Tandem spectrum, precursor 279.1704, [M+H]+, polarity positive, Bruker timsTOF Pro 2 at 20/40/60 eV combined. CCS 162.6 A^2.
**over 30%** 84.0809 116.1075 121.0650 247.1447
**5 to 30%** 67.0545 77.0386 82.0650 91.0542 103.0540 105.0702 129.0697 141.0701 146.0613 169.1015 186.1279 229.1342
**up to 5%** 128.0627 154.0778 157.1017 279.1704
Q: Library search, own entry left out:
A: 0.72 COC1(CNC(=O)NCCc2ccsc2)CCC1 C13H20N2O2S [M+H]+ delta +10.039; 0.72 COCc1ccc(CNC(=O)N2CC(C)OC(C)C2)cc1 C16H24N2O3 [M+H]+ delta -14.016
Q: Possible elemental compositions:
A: C15H22N2O3 (+0.3 ppm), C8H19FN8O2 (+5.8 ppm), C15H25ClF2 (+6.6 ppm), C15H22F4 (-9.5 ppm), C11H18N8O (+9.9 ppm); 14 CHNOPSFCl formulas within 10 ppm
Q: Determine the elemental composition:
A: C15H22N2O3
Q: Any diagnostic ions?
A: 91.0542 = benzyl/tropylium; 77.0386 = phenyl
Q: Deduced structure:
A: C(=O)(NCc1cccc(CO)c1)NCC1(OC)CCC1
